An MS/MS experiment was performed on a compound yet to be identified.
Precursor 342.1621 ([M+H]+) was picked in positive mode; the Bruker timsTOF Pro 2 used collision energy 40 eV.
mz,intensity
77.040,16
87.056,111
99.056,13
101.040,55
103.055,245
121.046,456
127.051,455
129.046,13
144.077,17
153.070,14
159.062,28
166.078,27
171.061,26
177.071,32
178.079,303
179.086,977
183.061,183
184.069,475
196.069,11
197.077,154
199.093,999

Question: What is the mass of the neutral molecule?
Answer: 341.1540
Question: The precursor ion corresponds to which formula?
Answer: C19H21FN3O2+
Question: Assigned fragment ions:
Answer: 199.093 C14H12F+, 197.077 C14H10F+, 179.086 C14H11+, 178.079 C9H9FN3+, 127.051 C5H7N2O2+, 121.046 C8H6F+, 87.056 C3H7N2O+
Question: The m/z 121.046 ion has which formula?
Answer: C8H6F+
Question: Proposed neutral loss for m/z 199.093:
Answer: C5H9N3O2
Question: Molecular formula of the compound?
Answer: C19H20FN3O2
Question: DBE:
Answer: 11
Question: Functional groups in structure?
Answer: amide; secondary amine; urea; benzene ring; aryl fluoride
Question: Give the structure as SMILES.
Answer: O=C(CNC(Cc1ccccc1)c1ccccc1F)N1CCNC1=O
